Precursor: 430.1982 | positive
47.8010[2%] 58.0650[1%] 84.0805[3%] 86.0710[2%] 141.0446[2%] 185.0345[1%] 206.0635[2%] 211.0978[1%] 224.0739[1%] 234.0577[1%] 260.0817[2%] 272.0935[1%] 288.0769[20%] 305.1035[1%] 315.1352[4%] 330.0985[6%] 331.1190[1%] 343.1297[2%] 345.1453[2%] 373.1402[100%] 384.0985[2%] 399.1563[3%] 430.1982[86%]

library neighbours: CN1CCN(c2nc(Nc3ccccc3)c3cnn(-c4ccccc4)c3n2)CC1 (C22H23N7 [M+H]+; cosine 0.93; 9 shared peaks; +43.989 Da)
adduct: [M+H]+
neutral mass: 429.1913
formula: C23H23N7O2
precursor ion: C23H24N7O2+
neutral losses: CH5N (methylamine) to 399.1563
smiles: CN1CCN(c2nc(Nc3ccc4c(c3)OCO4)c3cnn(-c4ccccc4)c3n2)CC1
name: N-(2H-1,3-benzodioxol-5-yl)-6-(4-methylpiperazin-1-yl)-1-phenyl-1H-pyrazolo[3,4-d]pyrimidin-4-amine
instrument: Orbitrap ID-X
collision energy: stepped or merged NCE 20/45/60
